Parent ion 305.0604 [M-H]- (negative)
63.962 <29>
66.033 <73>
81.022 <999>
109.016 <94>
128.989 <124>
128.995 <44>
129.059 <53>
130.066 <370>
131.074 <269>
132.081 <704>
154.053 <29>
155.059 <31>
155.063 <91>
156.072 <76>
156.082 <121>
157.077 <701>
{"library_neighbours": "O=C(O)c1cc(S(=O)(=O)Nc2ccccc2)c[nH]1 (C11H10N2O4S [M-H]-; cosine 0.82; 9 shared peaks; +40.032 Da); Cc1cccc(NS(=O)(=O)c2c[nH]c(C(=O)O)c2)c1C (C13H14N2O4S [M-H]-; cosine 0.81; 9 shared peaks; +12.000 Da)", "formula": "C14H14N2O4S", "smiles": "O=C(O)c1cc(S(=O)(=O)Nc2ccc3c(c2)CCC3)c[nH]1", "name": "4-[(2,3-dihydro-1H-inden-5-yl)sulfamoyl]-1H-pyrrole-2-carboxylic acid", "instrument": "Bruker timsTOF Pro 2", "collision_energy": "60 eV", "ccs": "166.3"}
